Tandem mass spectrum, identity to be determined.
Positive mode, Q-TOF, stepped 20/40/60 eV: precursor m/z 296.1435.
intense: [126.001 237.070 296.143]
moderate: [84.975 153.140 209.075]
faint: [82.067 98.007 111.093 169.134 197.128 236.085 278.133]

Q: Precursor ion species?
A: [M+H]+
Q: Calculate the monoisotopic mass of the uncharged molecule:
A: 295.1354
Q: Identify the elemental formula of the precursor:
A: C14H22N3O2S+
Q: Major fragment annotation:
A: 278.133 C14H20N3OS+, 237.070 C11H13N2O2S+, 236.085 C11H14N3OS+, 209.075 C10H13N2OS+, 197.128 C10H17N2O2+, 153.140 C9H17N2+, 126.001 C5H4NOS+, 98.007 C4H4NS+
Q: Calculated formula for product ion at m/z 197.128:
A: C10H17N2O2+
Q: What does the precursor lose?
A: H2O (water) to 278.133
Q: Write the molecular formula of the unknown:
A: C14H21N3O2S
Q: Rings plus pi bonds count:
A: 6
Q: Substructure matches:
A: amide, piperidine
Q: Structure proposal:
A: CCCNC(=O)C1CCCN(C(=O)c2csnc2C)C1
Q: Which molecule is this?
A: 1-(3-methyl-1,2-thiazole-4-carbonyl)-N-propylpiperidine-3-carboxamide
